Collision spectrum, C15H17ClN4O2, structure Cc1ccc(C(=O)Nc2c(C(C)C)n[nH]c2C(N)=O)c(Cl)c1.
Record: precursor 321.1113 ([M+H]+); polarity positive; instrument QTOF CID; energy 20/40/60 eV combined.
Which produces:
mass  Relative intensity [%]  label
89.039  11  C7H5+
99.000  6
125.016  41  C7H6Cl+
153.011  92  C8H6ClO+
163.038  2
178.062  66  C8H8N3O2+
286.075  2  C15H13ClN3O+
303.102  11  C15H16ClN4O+
304.086  100  C15H15ClN3O2+
Ion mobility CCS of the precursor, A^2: 171.7
